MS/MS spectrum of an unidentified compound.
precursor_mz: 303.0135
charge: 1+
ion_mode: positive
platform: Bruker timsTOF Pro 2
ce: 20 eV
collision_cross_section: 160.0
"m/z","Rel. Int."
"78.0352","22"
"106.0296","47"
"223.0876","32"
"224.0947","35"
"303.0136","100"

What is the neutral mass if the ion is [M+H]+? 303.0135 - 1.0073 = 302.0062 Da.
The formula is C14H11BrN2O (+2.5 ppm, RDBE 10).
Explaining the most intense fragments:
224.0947 C14H12N2O+, loss of a bromine radical (Br)
223.0876 C14H11N2O+, loss of hydrogen bromide (BrH)
106.0296 C6H4NO+, loss of C8H8BrN
78.0352 C5H4N+, loss of C9H8BrNO
Structural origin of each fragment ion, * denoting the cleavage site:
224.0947 *c1ccc2c(c1)N(C(=O)c1ccccn1)CC2
223.0876 *c1ccc2c(c1)N(C(=O)c1ccccn1)CC2
106.0296 *C(=O)c1ccccn1
78.0352 *c1ccccn1
Output: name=6-bromo-1-(pyridine-2-carbonyl)-2,3-dihydro-1H-indole; formula=C14H11BrN2O; smiles=O=C(c1ccccn1)N1CCc2ccc(Br)cc21
